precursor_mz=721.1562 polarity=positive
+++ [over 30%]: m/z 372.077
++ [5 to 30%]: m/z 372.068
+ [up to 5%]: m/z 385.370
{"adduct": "[2M+Na]+", "formula": "C17H11F4N3O", "instrument": "Bruker timsTOF Pro 2", "collision_energy": "60 eV", "ccs": "243.7"}
